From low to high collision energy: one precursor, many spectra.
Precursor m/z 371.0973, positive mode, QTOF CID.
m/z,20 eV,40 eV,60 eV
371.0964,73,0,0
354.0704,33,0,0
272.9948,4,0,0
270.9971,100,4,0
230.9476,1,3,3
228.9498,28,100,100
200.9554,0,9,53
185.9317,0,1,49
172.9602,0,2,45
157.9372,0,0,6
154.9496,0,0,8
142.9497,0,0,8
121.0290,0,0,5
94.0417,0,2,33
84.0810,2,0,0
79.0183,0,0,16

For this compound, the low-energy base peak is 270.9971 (C11H12BrO3+) and the high-energy base peak is 228.9498 (C8H6BrO3+).
State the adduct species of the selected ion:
[M+H]+
MS2 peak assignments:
354.0704 C16H21BrNO3+, 270.9971 C11H12BrO3+, 228.9498 C8H6BrO3+, 200.9554 C7H6BrO2+, 172.9602 C6H6BrO+, 94.0417 C6H6O+, 79.0183 C5H3O+
Composition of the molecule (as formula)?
C16H23BrN2O3
Structure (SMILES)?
CCCOc1c(Br)cc(C(=O)N2CCCC(N)C2)cc1OC
Name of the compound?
1-(3-bromo-5-methoxy-4-propoxybenzoyl)piperidin-3-amine
